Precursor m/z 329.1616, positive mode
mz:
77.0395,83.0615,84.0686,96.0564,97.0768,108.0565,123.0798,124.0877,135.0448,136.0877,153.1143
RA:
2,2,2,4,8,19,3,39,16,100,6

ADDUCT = [M+H]+
NEUTRAL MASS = 328.1535
FORMULA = C17H20N4O3
FRAGMENTS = 153.1143 C7H13N4+; 136.0877 C7H10N3+; 135.0448 C8H7O2+; 124.0877 C6H10N3+; 123.0798 C8H11O+; 108.0565 C5H6N3+; 96.0564 C4H6N3+
SMILES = O=C(CCc1ccc2c(c1)OCO2)NCCc1nnc2n1CCC2
INSTRUMENT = Bruker timsTOF Pro 2
COLLISION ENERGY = 60 eV
CCS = 168.2
